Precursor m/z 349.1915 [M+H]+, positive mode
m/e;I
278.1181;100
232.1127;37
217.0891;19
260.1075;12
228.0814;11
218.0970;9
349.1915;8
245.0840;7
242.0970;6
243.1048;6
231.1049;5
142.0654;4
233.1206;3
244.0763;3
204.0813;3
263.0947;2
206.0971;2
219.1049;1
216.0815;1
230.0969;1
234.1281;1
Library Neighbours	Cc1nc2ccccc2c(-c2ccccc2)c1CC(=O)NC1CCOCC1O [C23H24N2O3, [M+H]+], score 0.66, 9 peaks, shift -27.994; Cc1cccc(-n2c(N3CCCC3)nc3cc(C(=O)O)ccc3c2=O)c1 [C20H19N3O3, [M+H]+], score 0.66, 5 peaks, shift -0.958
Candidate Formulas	C22H24N2O2 (+1.3 ppm), C10H27F2N6O3P (-2.3 ppm), C11H27ClF2N6O2 (-2.8 ppm); 21 CHNOPSFCl formulas within 5 ppm
Formula	C22H24N2O2
Neutral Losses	C4H9N (pyrrolidine) to 278.1181
Smiles	C1CCCN1CC=C(c1ccc(C)cc1)c1cccc(C=CC(=O)O)n1
Name	Acrivastine
Instrument	Orbitrap ID-X
Collision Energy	merged NCE 15/20/30/60
